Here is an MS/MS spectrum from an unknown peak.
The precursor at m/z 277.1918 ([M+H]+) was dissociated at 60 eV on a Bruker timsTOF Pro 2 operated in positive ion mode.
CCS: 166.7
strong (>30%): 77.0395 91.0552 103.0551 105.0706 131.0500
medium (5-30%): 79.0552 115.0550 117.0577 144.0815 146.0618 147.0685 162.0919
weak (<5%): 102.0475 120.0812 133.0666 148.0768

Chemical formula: C16H24N2O2. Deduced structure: CNC(=O)c1cccc(CCNC2CCOCC2C)c1.
